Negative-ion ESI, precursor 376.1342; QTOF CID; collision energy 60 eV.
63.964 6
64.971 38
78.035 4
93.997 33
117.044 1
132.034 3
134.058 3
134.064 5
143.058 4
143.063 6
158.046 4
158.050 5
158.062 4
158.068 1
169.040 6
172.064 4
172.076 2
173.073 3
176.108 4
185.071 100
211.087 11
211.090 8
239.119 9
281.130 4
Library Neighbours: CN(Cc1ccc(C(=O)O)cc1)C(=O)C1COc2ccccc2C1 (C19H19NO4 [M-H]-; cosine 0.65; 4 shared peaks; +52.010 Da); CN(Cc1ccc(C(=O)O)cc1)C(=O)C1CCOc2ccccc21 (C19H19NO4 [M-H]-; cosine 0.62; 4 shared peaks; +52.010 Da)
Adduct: [M-H]-
Neutral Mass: 377.1409
Formula: C18H23N3O4S
Name: N,5-dimethyl-4-[2-(pyridin-4-yl)azepane-1-carbonyl]furan-2-sulfonamide
Smiles: CNS(=O)(=O)c1cc(C(=O)N2CCCCCC2c2ccncc2)c(C)o1
